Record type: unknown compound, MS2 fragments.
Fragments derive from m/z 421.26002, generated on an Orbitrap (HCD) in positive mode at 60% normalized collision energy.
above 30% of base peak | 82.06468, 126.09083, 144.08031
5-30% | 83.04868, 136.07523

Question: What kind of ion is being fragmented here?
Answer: [M+H]+
Question: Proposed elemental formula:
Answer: C25H32N4O2
Question: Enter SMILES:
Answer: Cc1[nH]c(C(=O)N2CCC(CC(=O)NCCc3c[nH]c4ccccc34)CC2)c(C)c1C
